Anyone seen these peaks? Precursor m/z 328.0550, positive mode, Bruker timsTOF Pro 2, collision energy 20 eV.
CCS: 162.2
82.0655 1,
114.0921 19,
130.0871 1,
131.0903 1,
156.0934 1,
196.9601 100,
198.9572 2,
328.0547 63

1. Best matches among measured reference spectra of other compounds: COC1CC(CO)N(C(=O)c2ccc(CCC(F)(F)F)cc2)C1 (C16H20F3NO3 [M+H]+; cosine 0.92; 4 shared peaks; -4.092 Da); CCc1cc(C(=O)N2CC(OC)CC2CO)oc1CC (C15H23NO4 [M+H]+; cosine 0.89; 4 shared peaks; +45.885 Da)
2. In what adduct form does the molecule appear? [M+H]+
3. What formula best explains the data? C14H18BrNO3
4. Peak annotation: 196.9601 C8H6BrO+, 114.0921 C6H12NO+
5. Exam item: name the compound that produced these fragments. [(2S,4R)-1-(3-bromo-2-methylbenzoyl)-4-methoxypyrrolidin-2-yl]methanol
6. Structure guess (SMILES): COC1CC(CO)N(C(=O)c2cccc(Br)c2C)C1
